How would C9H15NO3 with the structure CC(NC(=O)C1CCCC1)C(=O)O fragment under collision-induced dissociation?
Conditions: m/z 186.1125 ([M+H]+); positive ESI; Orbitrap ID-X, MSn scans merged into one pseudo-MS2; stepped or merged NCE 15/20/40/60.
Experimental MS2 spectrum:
# 30-100%
44.0494 [C2H6N+], 69.0696 [C5H9+], 90.0546 [C3H8NO2+]
# 5-30%
41.0384 [C3H5+], 70.0649 [C4H8N+], 97.0645 [C6H9O+], 186.1125 [C9H16NO3+]
# 0-5%
116.0704 [C5H10NO2+]
